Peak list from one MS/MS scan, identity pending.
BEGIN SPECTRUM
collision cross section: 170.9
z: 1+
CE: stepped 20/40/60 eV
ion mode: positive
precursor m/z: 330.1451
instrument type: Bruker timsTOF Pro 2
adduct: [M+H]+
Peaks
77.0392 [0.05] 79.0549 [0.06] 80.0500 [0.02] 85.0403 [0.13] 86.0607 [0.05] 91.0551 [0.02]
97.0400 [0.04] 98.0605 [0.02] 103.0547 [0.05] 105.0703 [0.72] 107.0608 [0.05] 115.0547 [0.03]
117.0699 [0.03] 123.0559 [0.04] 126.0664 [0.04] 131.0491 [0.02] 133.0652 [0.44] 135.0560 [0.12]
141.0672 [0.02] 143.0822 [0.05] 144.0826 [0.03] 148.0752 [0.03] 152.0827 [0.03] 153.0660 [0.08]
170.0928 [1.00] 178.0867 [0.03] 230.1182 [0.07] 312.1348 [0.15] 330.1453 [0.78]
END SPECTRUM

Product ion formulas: 170.0928 C7H12N3O2+, 133.0652 C9H9O+, 105.0703 C8H9+. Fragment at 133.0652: C9H9O+. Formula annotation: C17H19N3O4. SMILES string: O=C(Cc1ccc2c(c1)COC2)NC1COCC1Oc1cn[nH]c1.
